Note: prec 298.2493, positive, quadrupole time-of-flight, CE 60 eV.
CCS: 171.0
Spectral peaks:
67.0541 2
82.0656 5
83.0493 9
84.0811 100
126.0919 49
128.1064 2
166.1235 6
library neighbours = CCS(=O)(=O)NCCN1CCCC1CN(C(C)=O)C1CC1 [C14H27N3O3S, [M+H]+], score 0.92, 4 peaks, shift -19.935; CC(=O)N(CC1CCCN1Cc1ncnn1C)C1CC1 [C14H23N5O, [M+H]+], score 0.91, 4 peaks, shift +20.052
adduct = [M+H]+
formula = C16H31N3O2
smiles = C(C(=O)N1CCCC1CN1CC(C)OC(C)C1)C(C)(C)N
